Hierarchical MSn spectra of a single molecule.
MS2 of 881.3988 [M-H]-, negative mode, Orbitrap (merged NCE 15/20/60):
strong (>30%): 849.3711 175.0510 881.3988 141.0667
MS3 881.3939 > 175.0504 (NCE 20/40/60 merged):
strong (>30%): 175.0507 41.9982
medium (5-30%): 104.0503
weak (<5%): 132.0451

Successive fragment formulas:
C49H53N8O8- -(C40H46N6O6)-> C9H7N2O2-
1. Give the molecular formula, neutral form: C49H54N8O8
2. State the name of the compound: Velpatasvir
3. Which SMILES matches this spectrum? COCC1CC(c2ncc(-c3ccc4c(c3)COc3cc5c(ccc6[nH]c(C7CCC(C)N7C(=O)C(NC(=O)OC)C(C)C)nc65)cc3-4)[nH]2)N(C(=O)C(NC(=O)OC)c2ccccc2)C1
